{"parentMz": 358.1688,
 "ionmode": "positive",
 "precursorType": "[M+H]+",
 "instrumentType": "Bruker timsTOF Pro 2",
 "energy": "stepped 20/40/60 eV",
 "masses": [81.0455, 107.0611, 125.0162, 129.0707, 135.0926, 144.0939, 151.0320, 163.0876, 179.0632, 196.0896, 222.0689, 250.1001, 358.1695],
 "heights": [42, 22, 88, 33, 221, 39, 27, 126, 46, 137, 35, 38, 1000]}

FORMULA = C20H24ClN3O
RDBE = 10
GROUPS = amide; benzene ring; piperidine; pyrazole; aryl chloride
SMILES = CC1c2cn[nH]c2CCC1C(=O)N1CCC(c2ccc(Cl)cc2)CC1
